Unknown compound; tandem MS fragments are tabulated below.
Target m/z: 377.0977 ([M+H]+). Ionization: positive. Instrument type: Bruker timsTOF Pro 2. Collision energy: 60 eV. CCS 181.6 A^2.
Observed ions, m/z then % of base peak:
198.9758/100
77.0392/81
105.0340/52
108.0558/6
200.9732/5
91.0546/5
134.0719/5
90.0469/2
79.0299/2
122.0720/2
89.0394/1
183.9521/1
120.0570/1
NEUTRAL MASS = 376.0899
PRECURSOR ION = C17H22BrN4O+
FRAGMENTS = 198.9758 C8H8BrO+, 108.0558 C5H6N3+, 105.0340 C7H5O+, 91.0546 C7H7+, 77.0392 C6H5+
DIAGNOSTIC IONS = 91.0546 = benzyl/tropylium, 77.0392 = phenyl
FORMULA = C17H21BrN4O
RDBE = 9
GROUPS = methoxy; secondary amine; aniline nitrogen; benzene ring; piperidine; pyrimidine; aryl bromide
SMILES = COc1ccc(CNC2CCN(c3ncccn3)CC2)cc1Br
